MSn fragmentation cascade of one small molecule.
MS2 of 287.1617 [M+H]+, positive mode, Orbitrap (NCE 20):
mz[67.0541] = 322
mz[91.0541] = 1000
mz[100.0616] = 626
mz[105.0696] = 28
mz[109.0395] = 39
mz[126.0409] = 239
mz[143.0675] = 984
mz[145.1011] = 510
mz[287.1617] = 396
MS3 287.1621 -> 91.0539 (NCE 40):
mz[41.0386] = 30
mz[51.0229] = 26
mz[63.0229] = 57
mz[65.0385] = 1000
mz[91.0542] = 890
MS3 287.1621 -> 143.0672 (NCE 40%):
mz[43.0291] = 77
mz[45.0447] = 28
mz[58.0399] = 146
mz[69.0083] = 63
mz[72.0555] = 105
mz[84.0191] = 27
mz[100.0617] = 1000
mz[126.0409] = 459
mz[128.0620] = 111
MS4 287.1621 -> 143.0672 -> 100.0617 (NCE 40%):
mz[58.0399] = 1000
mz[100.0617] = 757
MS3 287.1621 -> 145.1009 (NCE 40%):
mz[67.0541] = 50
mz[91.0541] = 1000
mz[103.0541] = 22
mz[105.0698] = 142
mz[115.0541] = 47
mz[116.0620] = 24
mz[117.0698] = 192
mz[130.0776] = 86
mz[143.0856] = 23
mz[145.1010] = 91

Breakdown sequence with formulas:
C14H19N6O+ -(C7H12N6O)-> C7H7+
C14H19N6O+ -(C11H12)-> C3H7N6O+ -(CHNO)-> C2H6N5+
C14H19N6O+ -(C3H6N6O)-> C11H13+
1. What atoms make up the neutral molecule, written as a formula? C14H18N6O
2. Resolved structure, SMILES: Cn1nnc(NC(=O)NCC2CC(c3ccccc3)C2)n1
